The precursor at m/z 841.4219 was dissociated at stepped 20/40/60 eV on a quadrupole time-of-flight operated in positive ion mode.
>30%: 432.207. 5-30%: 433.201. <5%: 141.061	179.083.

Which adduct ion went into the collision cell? [2M+Na]+
Elemental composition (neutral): C21H29F2N3O3
Hydrogen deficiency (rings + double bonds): 8
Structure, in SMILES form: O=C(NCCN1CCOCC1)N1C2CCC1CC(O)(Cc1ccc(F)cc1F)C2
